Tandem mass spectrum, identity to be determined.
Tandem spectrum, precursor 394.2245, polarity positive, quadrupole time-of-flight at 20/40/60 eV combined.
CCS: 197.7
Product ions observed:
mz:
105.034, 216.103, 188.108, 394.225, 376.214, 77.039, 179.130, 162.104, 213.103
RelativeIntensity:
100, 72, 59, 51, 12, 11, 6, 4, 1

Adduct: [M+H]+. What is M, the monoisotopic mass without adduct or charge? 393.2165. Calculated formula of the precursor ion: C22H28N5O2+. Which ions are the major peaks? 376.214 C22H26N5O+; 216.103 C13H14NO2+; 188.108 C12H14NO+; 105.034 C7H5O+; 77.039 C6H5+. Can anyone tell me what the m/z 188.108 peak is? C12H14NO+. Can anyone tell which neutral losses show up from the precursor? H2O (water) to 376.214. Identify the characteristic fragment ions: 105.034 = benzoyl; 77.039 = phenyl. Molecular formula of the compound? C22H27N5O2. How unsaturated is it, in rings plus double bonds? 12. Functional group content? amide, benzene ring, piperidine. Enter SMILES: O=C(NCc1nnc(C2CC2)n1C1CC1)C1CCCCN1C(=O)c1ccccc1.
